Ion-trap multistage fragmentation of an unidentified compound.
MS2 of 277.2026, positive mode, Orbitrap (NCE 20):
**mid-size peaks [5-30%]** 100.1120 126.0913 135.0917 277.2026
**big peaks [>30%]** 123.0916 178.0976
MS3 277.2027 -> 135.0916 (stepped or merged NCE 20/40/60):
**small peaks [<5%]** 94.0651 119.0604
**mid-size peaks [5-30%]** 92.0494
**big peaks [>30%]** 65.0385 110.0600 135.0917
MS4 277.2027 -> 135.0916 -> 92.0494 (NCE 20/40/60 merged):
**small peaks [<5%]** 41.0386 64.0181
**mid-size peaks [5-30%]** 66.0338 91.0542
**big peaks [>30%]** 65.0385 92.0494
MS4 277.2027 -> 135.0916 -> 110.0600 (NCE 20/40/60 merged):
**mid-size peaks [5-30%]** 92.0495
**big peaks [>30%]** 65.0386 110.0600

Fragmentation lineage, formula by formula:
C15H25N4O+ -(C7H14N2O)-> C8H11N2+ -(C2H5N)-> C6H6N+
Fragmented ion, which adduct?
[M+H]+
MolecularFormula:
C15H24N4O
Proposed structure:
CN(C)c1ncccc1CNC(=O)N1CCCCCC1
